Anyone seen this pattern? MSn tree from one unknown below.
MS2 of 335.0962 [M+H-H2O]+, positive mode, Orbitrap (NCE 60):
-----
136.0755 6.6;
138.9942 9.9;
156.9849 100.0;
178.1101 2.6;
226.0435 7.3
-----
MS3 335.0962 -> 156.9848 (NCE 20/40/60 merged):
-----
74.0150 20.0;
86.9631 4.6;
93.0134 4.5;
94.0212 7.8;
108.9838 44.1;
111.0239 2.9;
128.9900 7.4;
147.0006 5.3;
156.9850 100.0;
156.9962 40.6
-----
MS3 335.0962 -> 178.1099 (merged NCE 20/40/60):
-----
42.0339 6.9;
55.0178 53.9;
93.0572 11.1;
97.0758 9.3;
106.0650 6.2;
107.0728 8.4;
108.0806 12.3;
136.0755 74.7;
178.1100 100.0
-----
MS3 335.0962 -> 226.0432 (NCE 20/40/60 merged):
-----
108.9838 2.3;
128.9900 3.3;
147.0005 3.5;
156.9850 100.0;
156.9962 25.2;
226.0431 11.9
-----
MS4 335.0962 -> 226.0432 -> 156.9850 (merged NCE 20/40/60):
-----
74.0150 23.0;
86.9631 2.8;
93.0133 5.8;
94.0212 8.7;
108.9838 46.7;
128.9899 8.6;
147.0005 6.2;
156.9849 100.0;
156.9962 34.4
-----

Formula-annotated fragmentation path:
C17H17ClFN2O2+ -(C10H14N2O)-> C7H3ClFO+
C17H17ClFN2O2+ -(C7H3ClFO)-> C10H14N2O+
C17H17ClFN2O2+ -(C6H7NO)-> C11H10ClFNO+ -(C4H7N)-> C7H3ClFO+
Q: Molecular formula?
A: C17H18ClFN2O3
Q: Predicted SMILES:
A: O=C(c1c(F)cccc1Cl)N1CCN(CC(O)c2ccco2)CC1
